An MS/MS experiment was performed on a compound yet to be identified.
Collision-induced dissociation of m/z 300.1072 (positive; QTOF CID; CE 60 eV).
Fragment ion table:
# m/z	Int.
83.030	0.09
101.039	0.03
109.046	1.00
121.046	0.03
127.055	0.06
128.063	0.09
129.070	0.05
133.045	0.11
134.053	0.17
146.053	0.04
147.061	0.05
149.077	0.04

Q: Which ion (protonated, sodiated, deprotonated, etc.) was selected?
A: [M+H]+
Q: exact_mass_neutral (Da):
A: 299.0991
Q: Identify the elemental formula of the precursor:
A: C14H19FNO3S+
Q: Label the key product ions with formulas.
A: 147.061 C10H8F+, 134.053 C9H7F+, 133.045 C9H6F+, 129.070 C10H9+, 109.046 C7H6F+
Q: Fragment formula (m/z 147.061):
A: C10H8F+
Q: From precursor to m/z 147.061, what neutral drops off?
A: C4H11NO3S
Q: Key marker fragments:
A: 109.046 = fluorobenzyl
Q: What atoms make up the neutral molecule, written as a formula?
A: C14H18FNO3S
Q: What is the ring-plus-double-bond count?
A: 6
Q: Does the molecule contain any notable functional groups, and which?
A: amide, benzene ring, pyrrolidine, aryl fluoride
Q: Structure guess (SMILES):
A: CCS(=O)(=O)CC(=O)N1CCCC1c1cccc(F)c1
